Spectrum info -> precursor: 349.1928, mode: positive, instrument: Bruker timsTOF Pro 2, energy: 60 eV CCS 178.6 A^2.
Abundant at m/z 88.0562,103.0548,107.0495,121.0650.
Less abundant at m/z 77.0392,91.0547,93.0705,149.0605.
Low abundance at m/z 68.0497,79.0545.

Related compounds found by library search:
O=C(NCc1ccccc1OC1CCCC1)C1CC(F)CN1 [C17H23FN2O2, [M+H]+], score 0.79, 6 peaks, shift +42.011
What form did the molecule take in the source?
[M+H]+
Formula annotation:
C19H25FN2O3
Degrees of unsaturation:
8
Enter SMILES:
NC(=O)C1CC(F)CN1C(=O)CCc1cccc(OC2CCCC2)c1
